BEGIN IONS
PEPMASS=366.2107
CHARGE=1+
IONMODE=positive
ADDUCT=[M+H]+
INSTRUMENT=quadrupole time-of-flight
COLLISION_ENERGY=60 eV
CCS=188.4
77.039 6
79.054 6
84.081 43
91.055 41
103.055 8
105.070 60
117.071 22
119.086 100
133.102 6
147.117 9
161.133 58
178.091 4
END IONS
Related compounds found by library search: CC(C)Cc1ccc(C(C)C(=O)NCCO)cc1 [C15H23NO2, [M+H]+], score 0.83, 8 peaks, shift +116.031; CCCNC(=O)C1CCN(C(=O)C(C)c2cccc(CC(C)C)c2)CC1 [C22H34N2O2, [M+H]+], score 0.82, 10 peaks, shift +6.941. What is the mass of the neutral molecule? 365.2025. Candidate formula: C20H31NO3S. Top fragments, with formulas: 161.133 C12H17+, 119.086 C9H11+, 105.070 C8H9+. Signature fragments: 91.055 = benzyl/tropylium, 84.081 = tetrahydropyridinium (piperidine type), 77.039 = phenyl. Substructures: amide, sulfone, benzene ring, piperidine. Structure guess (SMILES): CCS(=O)(=O)C1CCN(C(=O)C(C)c2cccc(CC(C)C)c2)CC1.
